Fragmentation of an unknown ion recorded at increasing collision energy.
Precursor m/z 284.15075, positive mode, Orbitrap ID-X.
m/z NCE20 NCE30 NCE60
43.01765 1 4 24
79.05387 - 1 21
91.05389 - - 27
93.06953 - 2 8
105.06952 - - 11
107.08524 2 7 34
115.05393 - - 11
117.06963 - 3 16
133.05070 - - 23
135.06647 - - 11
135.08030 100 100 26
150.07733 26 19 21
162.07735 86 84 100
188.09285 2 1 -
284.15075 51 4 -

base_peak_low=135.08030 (C9H11O+); base_peak_high=162.07735 (C7H8N5+)
ADDUCT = [M+H-H2O]+
FRAGMENTS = 162.07735 C7H8N5+; 150.07733 C6H8N5+; 135.08030 C9H11O+; 135.06647 C6H7N4+; 133.05070 C6H5N4+; 117.06963 C9H9+; 115.05393 C9H7+; 107.08524 C8H11+
FORMULA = C15H19N5O2
SMILES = Cc1cc(C(O)CCNc2ncnc3c2ncn3C)c(C)o1
